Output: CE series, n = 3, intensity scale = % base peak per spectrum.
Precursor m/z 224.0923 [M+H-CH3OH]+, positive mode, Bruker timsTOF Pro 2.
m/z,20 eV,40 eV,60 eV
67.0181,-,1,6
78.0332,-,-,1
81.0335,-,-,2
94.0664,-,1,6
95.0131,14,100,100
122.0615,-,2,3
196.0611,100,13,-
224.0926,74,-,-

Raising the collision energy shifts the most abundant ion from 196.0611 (C9H10NO4+) to 95.0131 (C5H3O2+).
FRAGMENTS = 196.0611 C9H10NO4+; 95.0131 C5H3O2+
FORMULA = C12H17NO5
SMILES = C(COC)N(CC(=O)OCC)C(=O)c1ccoc1
